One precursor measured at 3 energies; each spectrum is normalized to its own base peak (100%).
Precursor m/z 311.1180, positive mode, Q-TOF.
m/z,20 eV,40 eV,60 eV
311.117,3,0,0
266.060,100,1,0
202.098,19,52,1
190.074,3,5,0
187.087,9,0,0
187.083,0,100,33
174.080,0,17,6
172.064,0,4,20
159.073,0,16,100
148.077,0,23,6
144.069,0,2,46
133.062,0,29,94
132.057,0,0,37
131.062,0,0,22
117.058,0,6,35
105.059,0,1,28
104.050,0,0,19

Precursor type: [M+H]+. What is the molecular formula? C13H18N4O3S. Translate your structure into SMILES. COc1ccc(-c2c[nH]c(CNS(=O)(=O)N(C)C)n2)cc1.
